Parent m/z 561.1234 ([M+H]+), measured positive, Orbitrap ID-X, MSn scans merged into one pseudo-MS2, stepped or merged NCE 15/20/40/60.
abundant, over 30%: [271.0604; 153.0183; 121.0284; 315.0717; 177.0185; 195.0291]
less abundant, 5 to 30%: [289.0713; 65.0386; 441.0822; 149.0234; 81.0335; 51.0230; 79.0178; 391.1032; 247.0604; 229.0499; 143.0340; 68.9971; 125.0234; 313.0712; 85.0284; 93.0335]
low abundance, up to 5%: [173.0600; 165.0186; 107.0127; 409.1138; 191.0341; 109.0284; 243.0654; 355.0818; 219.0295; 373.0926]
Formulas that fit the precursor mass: C26H24O14 (-0.9 ppm), C19H23F2N8O6PS (-1.0 ppm), C36H17FN2O4 (-2.0 ppm), C15H26ClF4N6O8P (-2.3 ppm), C15H26ClN8O11P (+2.5 ppm); 405 CHNOPSFCl formulas within 5 ppm. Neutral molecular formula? C26H24O14. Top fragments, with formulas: 315.0717 C13H15O9+, 271.0604 C15H11O5+, 177.0185 C9H5O4+, 153.0183 C7H5O4+, 121.0284 C7H5O2+. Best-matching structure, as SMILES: O=C(OC1C(c2c(O)cc(O)c(C(=O)c3ccc(O)cc3)c2O)OC(CO)C(O)C1O)c1cc(O)c(O)c(O)c1.
